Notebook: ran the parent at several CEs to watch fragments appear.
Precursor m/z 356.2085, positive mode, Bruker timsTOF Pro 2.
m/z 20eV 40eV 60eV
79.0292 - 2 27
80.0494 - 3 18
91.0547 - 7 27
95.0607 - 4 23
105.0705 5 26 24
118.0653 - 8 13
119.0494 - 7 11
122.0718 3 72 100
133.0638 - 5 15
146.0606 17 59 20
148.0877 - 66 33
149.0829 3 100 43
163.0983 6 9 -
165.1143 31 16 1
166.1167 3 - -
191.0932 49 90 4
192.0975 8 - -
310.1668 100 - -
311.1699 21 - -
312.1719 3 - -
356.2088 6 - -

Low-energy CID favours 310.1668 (C17H20N5O+), whereas high-energy CID favours 122.0718 (C6H8N3+).
{"adduct": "[M+H]+", "fragments": "310.1668 C17H20N5O+, 191.0932 C9H11N4O+, 165.1143 C8H13N4+, 149.0829 C7H9N4+, 148.0877 C8H10N3+, 146.0606 C9H8NO+, 133.0638 C9H9O+, 122.0718 C6H8N3+", "formula": "C19H25N5O2", "smiles": "CCOCc1ccccc1CNC(=O)N1CCN(c2ncccn2)CC1", "name": "N-{[2-(ethoxymethyl)phenyl]methyl}-4-(pyrimidin-2-yl)piperazine-1-carboxamide"}
